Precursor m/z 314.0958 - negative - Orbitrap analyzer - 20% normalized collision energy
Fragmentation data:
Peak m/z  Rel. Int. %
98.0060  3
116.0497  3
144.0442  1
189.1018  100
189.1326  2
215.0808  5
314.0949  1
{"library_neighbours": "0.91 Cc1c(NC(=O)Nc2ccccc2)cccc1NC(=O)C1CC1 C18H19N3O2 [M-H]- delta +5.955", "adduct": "[M-H]-", "candidate_formulas": "C8H21N5O4S2 (-1.3 ppm), C9H14FN9OS (+1.5 ppm), C14H19FNO4P (-1.6 ppm), C16H17N3O2S (-3.4 ppm); 23 CHNOPSFCl formulas within 5 ppm", "formula": "C16H17N3O2S", "precursor_ion": "C16H16N3O2S-", "fragments": "215.0808 C12H11N2O2-; 189.1018 C11H13N2O-; 116.0497 C8H6N-", "smiles": "CCNC(=O)C1Cc2ccccc2N1C(=O)Nc1cccs1"}
